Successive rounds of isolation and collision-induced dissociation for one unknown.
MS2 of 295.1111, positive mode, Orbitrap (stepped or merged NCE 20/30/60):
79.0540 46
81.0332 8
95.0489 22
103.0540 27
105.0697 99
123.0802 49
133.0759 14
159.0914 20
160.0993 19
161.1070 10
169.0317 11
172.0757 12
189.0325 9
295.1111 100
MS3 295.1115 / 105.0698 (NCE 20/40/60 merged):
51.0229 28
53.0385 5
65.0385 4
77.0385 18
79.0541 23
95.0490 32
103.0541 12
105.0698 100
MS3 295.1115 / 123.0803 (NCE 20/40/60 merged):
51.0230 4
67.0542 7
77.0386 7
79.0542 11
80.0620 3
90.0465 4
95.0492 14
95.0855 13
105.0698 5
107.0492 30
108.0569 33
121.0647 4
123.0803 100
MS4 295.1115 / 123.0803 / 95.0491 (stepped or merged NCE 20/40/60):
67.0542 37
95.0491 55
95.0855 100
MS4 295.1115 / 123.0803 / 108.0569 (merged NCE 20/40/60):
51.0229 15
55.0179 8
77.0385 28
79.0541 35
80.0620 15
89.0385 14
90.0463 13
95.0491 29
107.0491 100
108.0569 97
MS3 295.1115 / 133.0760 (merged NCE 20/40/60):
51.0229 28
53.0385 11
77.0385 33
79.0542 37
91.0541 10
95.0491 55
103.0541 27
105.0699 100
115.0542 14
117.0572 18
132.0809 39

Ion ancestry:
C14H19N2O3S+, minus C6H10N2O3S gives C8H9+
Q: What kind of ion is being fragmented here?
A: [M+H]+
Q: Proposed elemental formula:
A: C14H18N2O3S
Q: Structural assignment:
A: Cc1ccc(S(=O)(=O)Nc2cc(C(C)C)on2)c(C)c1
